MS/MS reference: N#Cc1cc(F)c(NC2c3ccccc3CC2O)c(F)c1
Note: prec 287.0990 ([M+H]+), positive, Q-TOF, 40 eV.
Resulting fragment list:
108.025 87
115.055 475
128.031 293
132.081 40
155.042 256
156.026 999
Collision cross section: 163.4
